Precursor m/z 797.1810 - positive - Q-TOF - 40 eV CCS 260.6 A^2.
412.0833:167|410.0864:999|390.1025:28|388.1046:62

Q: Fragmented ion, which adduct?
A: [2M+Na]+
Q: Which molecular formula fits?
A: C17H17ClF3N3O2
